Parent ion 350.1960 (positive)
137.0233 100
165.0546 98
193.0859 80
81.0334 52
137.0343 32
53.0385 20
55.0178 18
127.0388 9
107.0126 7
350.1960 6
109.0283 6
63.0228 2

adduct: [M+H]+
neutral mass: 349.1889
candidate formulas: C17H29F2NO2S (0.0 ppm), C19H27NO5 (-0.6 ppm), C10H26F3N7OS (+4.5 ppm); 15 CHNOPSFCl formulas within 5 ppm
formula: C19H27NO5
fragments: 193.0859 C11H13O3+; 165.0546 C9H9O3+; 137.0233 C7H5O3+; 127.0388 C6H7O3+; 107.0126 C6H3O2+; 81.0334 C5H5O+; 55.0178 C3H3O+; 53.0385 C4H5+
smiles: CCOC(=O)C1CCCN(C(=O)c2ccc(OCC)c(OCC)c2)C1
instrument: Orbitrap ID-X, MSn scans merged into one pseudo-MS2
collision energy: NCE 20/30/40/60 merged
